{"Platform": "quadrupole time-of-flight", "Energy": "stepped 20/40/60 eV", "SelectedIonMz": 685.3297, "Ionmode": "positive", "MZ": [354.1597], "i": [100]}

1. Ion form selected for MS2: [2M+Na]+
2. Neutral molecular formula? C18H22FN3O2
3. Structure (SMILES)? COCC1(CC(=O)NC(C)c2ccc(-n3cccn3)c(F)c2)CC1
